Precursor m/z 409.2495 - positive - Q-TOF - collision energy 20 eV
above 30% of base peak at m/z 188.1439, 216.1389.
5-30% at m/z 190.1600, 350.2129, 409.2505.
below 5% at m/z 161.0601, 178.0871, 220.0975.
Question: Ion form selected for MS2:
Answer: [M+H]+
Question: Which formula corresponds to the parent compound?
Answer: C25H32N2O3
Question: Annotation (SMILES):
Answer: CCC(c1ccccc1)C1CCCN1C(=O)CC(NC(C)=O)c1ccc(OC)cc1
